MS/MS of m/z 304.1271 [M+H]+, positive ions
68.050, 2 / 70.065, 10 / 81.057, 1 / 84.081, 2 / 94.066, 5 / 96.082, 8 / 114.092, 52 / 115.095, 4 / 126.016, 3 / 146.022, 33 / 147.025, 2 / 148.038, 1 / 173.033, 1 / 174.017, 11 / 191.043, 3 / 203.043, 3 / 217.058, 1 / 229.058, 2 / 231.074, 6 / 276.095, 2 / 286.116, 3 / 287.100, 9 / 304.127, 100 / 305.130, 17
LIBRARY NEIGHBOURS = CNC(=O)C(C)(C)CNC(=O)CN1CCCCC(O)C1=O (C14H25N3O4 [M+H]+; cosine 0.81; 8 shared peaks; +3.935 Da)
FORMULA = C13H16F3N3O2
NEUTRAL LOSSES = H3N (ammonia) to 287.100
SMILES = O=C(NCC1CNCCCO1)c1ncccc1C(F)(F)F
INSTRUMENT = Bruker timsTOF Pro 2
COLLISION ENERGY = stepped 20/40/60 eV
CCS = 161.0
